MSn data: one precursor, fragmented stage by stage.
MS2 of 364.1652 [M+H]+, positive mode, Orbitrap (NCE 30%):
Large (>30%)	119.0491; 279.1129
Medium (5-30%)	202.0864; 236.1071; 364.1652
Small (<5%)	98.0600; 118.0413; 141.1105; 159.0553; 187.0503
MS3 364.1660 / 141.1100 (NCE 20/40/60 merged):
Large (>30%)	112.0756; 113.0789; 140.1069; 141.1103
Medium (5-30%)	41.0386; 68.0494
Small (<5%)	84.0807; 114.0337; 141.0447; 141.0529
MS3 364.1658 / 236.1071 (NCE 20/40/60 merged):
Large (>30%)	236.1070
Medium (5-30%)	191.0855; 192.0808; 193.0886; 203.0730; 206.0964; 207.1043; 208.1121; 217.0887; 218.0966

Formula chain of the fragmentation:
C21H22N3O3+, minus C5H8N2O2 gives C16H14NO+
What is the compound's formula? C21H21N3O3
Can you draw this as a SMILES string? O=C(Nc1ccc2c(c1)C(=O)NCC2)c1ccc(CN2CCCC2=O)cc1
